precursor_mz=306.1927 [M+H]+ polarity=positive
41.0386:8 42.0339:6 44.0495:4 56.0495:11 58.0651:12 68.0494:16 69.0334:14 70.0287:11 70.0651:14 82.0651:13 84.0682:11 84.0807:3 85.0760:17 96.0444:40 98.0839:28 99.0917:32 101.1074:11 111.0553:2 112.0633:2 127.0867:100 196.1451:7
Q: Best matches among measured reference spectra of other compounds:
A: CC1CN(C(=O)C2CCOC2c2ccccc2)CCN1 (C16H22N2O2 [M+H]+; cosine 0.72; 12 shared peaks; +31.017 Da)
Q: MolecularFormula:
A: C15H23N5O2
Q: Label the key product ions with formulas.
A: 127.0867 C6H11N2O+, 99.0917 C5H11N2+, 96.0444 C5H6NO+
Q: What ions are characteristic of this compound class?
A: 70.0651 = pyrrolinium (proline/pyrrolidine immonium)
Q: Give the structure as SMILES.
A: Cc1ccc(OC2CCN(C(=O)N3CCN(C)CC3)C2)nn1
Q: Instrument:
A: Orbitrap ID-X
Q: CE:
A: 60% (normalized)
